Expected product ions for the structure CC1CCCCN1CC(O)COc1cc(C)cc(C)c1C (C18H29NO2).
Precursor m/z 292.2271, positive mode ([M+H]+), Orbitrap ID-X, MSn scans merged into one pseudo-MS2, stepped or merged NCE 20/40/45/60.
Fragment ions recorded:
(292.2271, 33)
(175.1117, 58)
(156.1382, 57)
(138.1276, 79)
(112.1119, 100)
(98.0963, 44)
(55.0542, 33)
(44.0495, 21)
